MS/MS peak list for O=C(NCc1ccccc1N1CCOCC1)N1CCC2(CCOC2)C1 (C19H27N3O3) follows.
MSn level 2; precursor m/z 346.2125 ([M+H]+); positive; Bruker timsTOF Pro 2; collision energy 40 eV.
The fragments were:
• 111.081 3 = C7H11O+
• 118.066 4 = C8H8N+
• 120.081 3 = C8H10N+
• 146.097 13 = C10H12N+
• 148.113 12 = C10H14N+
• 154.087 14 = C8H12NO2+
• 164.108 9 = C10H14NO+
• 176.108 100 = C11H14NO+
• 219.114 9 = C12H15N2O2+
